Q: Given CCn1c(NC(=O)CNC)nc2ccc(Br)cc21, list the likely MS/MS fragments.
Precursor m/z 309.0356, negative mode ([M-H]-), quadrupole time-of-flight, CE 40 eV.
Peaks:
[
78.919:94 [Br-]
209.968:999 [C7H5BrN3-]
237.996:98
]
